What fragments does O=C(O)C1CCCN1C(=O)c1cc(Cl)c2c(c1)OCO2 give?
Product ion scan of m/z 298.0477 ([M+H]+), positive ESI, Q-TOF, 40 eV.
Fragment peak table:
99.0004 | 13 C5H4Cl+; 154.9905 | 37 C7H4ClO2+; 182.9852 | 100 C8H4ClO3+
CCS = 163.6
